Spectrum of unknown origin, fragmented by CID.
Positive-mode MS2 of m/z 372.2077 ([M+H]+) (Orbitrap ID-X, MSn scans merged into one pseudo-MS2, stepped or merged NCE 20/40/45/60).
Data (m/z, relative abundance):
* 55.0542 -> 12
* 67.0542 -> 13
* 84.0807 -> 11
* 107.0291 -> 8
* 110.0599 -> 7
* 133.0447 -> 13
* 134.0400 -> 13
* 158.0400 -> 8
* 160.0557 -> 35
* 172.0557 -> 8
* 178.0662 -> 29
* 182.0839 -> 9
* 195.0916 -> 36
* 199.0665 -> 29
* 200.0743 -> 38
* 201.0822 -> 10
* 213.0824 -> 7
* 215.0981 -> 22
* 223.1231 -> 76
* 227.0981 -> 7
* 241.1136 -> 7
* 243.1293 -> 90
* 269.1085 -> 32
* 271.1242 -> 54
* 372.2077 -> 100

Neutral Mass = 371.2009
Precursor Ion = C21H27FN3O2+
Fragments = 271.1242 C16H16FN2O+, 243.1293 C15H16FN2+, 223.1231 C15H15N2+
Formula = C21H26FN3O2
Rdbe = 10
Groups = amide, methoxy, benzene ring, pyridine, piperidine, aryl fluoride
Smiles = COCc1cc(N2CCCC(C(=O)NCC3CC3)C2)c2cc(F)ccc2n1
